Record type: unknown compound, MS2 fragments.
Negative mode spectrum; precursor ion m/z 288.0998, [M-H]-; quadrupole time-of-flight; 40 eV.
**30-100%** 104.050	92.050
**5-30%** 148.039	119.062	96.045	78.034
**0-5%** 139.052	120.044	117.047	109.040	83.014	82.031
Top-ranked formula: C14H15N3O4
Report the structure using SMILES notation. Cc1noc(C)c1C(=O)NC(Cc1ccncc1)C(=O)O
